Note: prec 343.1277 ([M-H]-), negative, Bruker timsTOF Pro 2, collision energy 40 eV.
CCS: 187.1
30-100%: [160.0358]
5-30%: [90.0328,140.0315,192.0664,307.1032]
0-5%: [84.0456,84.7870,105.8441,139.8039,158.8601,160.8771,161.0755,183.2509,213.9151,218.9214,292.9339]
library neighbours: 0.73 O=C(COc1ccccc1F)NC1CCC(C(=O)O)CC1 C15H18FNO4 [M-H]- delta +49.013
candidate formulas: C16H19F3N2O3 (+0.6 ppm), C12H26FN2O4PS (+4.3 ppm), C14H16F4N6 (-6.6 ppm); 71 CHNOPSFCl formulas within 10 ppm
formula: C16H19F3N2O3
name: 2-{1-[2-methyl-5-(trifluoromethyl)pyridine-3-carbonyl]azepan-4-yl}acetic acid
smiles: Cc1ncc(C(F)(F)F)cc1C(=O)N1CCCC(CC(=O)O)CC1
